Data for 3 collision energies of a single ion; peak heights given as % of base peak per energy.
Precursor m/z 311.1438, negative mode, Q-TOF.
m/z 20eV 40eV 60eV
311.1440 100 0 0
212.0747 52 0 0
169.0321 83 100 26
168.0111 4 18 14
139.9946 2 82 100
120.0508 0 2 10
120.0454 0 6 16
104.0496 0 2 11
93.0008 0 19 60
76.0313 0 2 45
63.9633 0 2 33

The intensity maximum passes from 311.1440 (C15H23N2O3S-) at low energy to 139.9946 (C6H4O2S-) at high energy.
Question: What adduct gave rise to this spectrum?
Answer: [M-H]-
Question: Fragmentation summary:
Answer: 212.0747 C10H14NO2S-, 169.0321 C8H9O2S-, 168.0111 C7H6NO2S-, 139.9946 C6H4O2S-, 104.0496 C7H6N-, 93.0008 C2H5O2S-, 76.0313 C6H4-, 63.9633 O2S-
Question: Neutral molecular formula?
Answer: C15H24N2O3S
Question: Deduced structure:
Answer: CCS(=O)(=O)c1ccc(N(C)CC(=O)NC(C)(C)C)cc1
